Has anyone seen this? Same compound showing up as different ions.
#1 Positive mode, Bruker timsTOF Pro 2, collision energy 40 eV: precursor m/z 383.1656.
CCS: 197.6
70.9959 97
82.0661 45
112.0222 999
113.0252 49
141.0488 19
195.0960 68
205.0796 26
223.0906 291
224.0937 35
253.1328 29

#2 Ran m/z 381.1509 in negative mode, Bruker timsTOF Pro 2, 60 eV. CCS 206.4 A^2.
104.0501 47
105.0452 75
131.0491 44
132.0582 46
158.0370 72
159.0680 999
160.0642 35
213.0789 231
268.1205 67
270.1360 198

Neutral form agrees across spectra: 382.1583 from 383.1656 as [M+H]+; 382.1582 from 381.1509 as [M-H]-.
From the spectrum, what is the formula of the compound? C19H22N6OS. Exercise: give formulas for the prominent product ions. from the [M-H]- precursor, 270.1360 C14H16N5O-; 268.1205 C14H14N5O-; 213.0789 C11H9N4O-; 159.0680 C8H7N4-; 105.0452 C6H5N2-. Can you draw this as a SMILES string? Cc1nc(CN2CCC(C(=O)Nc3ccc(-n4nccn4)cc3)CC2)cs1.
